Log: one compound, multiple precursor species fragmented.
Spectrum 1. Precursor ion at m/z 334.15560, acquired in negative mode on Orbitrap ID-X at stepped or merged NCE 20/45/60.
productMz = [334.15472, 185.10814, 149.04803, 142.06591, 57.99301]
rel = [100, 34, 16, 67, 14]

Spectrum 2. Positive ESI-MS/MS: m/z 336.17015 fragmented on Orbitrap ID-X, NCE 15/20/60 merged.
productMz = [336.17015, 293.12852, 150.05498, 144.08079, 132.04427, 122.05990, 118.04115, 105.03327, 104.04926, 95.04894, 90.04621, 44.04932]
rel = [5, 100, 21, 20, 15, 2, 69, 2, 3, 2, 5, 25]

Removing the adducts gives 335.1629 from 334.15560 as [M-H]-; 335.1629 from 336.17015 as [M+H]+.
Q: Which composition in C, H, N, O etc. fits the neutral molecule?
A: C20H21N3O2
Q: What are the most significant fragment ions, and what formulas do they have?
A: from the [M-H]- precursor, 185.10814 C12H13N2-; 149.04803 C8H7NO2-; 142.06591 C10H8N-; 57.99301 CNO2-
Q: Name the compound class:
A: Indoles and derivatives / N-alkylindoles
Q: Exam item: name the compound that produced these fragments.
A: Tubastatin A
Q: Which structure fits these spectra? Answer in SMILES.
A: CN1CCc2c(c3ccccc3n2Cc2ccc(C(=O)NO)cc2)C1
